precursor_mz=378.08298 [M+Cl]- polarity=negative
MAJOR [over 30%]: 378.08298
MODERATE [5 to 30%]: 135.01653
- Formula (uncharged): C15H16F3N3O3
- Total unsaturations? 8
- Identify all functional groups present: amide, methoxy, benzene ring, pyrazole, trifluoromethyl
- Can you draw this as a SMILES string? COc1cc(OC)cc(C(=O)NCCn2ccc(C(F)(F)F)n2)c1
- Instrument: Orbitrap ID-X
- Which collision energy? stepped or merged NCE 15/20/60
